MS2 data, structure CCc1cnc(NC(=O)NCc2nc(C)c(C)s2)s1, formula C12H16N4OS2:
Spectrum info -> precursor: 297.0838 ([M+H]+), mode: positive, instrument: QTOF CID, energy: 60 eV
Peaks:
strong (>30%): 86.0187 126.0374 140.0041 155.0276
medium (5-30%): 70.9954 84.9986 85.0110 85.9699 87.0263 100.0221 112.0093 114.0249 126.9963 129.0489
weak (<5%): 73.0113 99.0265 101.0061 128.0166
